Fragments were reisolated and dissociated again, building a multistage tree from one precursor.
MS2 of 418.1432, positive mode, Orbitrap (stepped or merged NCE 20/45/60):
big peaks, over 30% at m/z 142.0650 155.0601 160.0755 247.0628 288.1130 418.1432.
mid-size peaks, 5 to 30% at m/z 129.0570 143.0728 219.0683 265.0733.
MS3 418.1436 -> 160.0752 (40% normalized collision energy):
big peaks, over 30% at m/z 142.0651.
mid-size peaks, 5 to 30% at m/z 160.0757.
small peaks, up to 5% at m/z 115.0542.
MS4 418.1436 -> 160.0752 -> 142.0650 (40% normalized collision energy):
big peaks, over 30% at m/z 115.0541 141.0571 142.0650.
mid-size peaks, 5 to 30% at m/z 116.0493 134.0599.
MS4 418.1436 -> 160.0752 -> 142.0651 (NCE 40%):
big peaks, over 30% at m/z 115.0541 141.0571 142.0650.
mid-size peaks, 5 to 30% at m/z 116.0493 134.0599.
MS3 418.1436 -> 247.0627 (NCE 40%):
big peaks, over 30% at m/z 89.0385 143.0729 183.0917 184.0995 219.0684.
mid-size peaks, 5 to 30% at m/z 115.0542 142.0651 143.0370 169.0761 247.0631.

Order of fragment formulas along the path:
C23H21ClN5O+ -(C10H9N3)-> C13H12ClN2O+
Question: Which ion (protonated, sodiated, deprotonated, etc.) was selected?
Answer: [M+H]+
Question: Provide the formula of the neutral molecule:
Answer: C23H20ClN5O
Question: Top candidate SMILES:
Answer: Cc1nn(Cc2cccc(C(=O)NN=Cc3cccc4cccnc34)c2)c(C)c1Cl
Question: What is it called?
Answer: 3-[(4-chloro-3,5-dimethyl-1H-pyrazol-1-yl)methyl]-N'-(8-quinolinylmethylene)benzohydrazide
